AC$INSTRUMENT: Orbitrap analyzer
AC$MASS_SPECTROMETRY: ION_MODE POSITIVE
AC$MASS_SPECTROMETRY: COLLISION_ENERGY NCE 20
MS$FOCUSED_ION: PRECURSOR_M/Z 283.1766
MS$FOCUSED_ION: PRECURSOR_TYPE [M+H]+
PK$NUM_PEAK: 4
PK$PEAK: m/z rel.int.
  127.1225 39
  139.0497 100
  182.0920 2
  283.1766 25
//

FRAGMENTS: 139.0497 C6H7N2O2+; 127.1225 C7H15N2+
FORMULA: C13H22N4O3
RDBE: 5
GROUPS: amide; alcohol; methoxy; tertiary amine; piperazine; pyrazole
SMILES: COc1nn(C)cc1C(=O)N1CCN(CC(C)O)CC1
